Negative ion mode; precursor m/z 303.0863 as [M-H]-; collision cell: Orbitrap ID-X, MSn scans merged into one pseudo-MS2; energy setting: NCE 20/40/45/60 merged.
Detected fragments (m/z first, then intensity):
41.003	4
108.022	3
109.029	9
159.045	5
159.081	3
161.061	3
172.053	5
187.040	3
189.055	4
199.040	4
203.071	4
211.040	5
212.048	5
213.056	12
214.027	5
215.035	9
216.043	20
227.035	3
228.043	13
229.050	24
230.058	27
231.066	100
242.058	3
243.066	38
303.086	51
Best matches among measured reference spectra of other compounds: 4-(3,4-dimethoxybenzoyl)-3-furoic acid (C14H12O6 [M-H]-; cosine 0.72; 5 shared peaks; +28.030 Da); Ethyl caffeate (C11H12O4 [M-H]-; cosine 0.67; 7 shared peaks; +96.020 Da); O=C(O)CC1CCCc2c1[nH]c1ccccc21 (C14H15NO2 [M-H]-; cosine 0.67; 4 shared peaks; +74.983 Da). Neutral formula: C16H16O6. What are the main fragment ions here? 243.066 C14H11O4-, 231.066 C13H11O4-, 230.058 C13H10O4-, 229.050 C13H9O4-, 228.043 C13H8O4-, 216.043 C12H8O4-, 213.056 C13H9O3-, 109.029 C6H5O2-. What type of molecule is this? Ethers. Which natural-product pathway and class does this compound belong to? Shikimates and Phenylpropanoids; Isoflavonoids. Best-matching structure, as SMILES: OCC1(O)COc2cc(O)ccc2-c2cc(O)c(O)cc2C1. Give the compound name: (R)-7-(Hydroxymethyl)-7,8-dihydro-6H-dibenzo[b,d]oxocine-3,7,10,11-tetraol. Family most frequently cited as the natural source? Fabaceae.
